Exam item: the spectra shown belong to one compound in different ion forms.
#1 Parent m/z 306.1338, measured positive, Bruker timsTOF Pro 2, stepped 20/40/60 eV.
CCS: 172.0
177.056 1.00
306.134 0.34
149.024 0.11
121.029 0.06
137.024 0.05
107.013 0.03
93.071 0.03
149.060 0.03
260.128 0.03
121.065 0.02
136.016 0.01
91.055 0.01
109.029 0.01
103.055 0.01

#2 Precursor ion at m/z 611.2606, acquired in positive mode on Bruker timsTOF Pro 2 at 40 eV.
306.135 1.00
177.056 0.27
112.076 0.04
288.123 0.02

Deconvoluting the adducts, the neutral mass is 305.1265 from 306.1338 as [M+H]+, 305.1267 from 611.2606 as [2M+H]+.
{"formula": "C16H19NO5", "fragments": "from the [2M+H]+ precursor, 306.135 C16H20NO5+, 177.056 C10H9O3+, 112.076 C6H10NO+", "smiles": "C1CN(C(=O)c2ccc3c(c2)OCCCO3)CC1(C)C(=O)O", "name": "1-(3,4-dihydro-2H-1,5-benzodioxepine-7-carbonyl)-3-methylpyrrolidine-3-carboxylic acid"}
